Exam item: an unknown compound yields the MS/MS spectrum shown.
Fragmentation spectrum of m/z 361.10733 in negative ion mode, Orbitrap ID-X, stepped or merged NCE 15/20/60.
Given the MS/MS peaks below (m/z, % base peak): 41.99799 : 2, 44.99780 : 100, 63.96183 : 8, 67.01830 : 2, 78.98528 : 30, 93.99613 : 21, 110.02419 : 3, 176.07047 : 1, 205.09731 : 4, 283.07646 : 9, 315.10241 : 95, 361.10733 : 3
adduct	[M+HCOO]-
neutral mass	316.1093
fragments	315.10241 C13H19N2O5S-, 283.07646 C12H15N2O4S-, 63.96183 O2S-
formula	C13H20N2O5S
rdbe	5
smiles	COC1(CNC(=O)c2ccoc2)CCN(S(C)(=O)=O)CC1
